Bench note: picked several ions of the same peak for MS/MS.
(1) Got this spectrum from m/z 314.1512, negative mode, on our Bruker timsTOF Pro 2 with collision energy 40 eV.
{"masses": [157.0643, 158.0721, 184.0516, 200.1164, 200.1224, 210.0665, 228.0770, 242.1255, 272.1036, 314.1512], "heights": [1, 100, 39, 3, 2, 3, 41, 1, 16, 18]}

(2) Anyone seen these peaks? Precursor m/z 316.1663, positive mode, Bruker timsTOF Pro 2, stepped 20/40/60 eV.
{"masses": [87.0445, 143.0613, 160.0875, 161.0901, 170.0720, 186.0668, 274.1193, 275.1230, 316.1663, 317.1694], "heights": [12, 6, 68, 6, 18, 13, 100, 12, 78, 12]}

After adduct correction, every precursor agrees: 315.1585 from 314.1512 as [M-H]-; 315.1590 from 316.1663 as [M+H]+.
{"formula": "C17H21N3O3", "fragments": "from the [M+H]+ precursor, 274.1193 C14H16N3O3+, 186.0668 C10H8N3O+, 170.0720 C10H8N3+, 160.0875 C9H10N3+, 87.0445 C4H7O2+", "smiles": "O=C(Nc1cc(-c2ccccc2)nn1C(C)C)C1COCCO1", "name": "N-[3-phenyl-1-(propan-2-yl)-1H-pyrazol-5-yl]-1,4-dioxane-2-carboxamide"}
